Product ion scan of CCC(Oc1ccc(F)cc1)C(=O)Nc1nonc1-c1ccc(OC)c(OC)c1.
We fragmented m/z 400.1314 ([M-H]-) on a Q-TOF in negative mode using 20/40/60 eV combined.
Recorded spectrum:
91.0188(0.05)|109.0404(0.03)|111.0253(1.00)|125.0357(0.33)|135.0363(0.04)|221.0731(0.14)|237.0681(0.08)|400.1313(0.47)
Ion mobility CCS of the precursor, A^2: 188.1
